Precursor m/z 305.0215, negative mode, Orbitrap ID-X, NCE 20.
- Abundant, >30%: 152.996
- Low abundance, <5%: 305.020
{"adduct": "[M+Cl]-", "formula": "C10H11ClN4O3", "smiles": "OCC1OC(n2cnc3c(Cl)ncnc32)CC1O"}
